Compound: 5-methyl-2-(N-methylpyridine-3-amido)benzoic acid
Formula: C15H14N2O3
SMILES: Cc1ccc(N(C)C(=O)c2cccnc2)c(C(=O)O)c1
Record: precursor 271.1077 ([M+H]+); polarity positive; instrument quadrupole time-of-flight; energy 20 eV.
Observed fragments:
mz,intensity
78.034,3
106.029,37
148.076,100
253.097,12
271.108,86
CCS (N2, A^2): 162.0
